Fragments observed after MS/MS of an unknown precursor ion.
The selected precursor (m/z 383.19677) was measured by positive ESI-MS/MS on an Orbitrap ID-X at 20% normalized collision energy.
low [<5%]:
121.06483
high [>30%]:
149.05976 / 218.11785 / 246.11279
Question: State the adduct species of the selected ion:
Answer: [M+H]+
Question: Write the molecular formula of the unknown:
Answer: C22H26N2O4
Question: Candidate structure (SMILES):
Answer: CCOc1ccccc1C(=O)N1CCCC1C(=O)NCCc1ccc(O)cc1
